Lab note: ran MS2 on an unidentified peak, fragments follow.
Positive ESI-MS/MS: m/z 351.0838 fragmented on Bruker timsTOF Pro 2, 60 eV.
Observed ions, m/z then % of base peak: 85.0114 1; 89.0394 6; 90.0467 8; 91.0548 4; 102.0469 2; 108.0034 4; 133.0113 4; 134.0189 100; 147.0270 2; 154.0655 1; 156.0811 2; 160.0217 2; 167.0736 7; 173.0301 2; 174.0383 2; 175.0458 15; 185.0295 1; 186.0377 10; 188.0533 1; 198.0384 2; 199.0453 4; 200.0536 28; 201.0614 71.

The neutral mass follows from [M+H]+ as 351.0838 - 1.0073 = 350.0765 Da.
Formula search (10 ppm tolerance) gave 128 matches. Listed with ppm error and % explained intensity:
C16H10N6O4 +0.5 ppm, 100%
C16H16ClFN4S -0.9 ppm, 100%
C16H18N2O3S2 +1.8 ppm, 100%
C13H11FN6O5 -2.8 ppm, 100%
While C16H18N2O3S2 and C16H10N6O4 explain an equal share of the peaks, the assignment goes to C16H18N2O3S2 (+1.8 ppm, RDBE 9).
Peak-by-peak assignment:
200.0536 C12H10NS+, loss of C4H9NO3S
186.0377 C11H8NS+, loss of C5H11NO3S
175.0458 C10H9NS+, loss of C6H10NO3S
108.0034 C6H4S+, loss of C10H15N2O3S
For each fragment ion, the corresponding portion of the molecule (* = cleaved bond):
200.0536 *c1ccc(-c2csc(C3CC3)n2)cc1
What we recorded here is 4-[4-(2-cyclopropyl-1,3-thiazol-4-yl)benzenesulfonyl]morpholine, with formula C16H18N2O3S2 and SMILES O=S(=O)(c1ccc(-c2csc(C3CC3)n2)cc1)N1CCOCC1.
